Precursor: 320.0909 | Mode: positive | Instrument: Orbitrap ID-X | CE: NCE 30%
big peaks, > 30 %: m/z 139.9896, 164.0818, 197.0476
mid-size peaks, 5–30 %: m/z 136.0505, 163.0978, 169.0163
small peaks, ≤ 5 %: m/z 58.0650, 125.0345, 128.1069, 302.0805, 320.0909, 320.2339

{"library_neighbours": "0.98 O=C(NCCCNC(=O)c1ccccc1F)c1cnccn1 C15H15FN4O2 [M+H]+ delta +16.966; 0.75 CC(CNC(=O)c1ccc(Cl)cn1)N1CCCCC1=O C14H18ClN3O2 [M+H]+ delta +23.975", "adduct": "[M+H]+", "formula": "C14H14ClN5O2", "precursor_ion": "C14H15ClN5O2+", "smiles": "O=C(NCCCNC(=O)c1cccnc1Cl)c1cnccn1"}
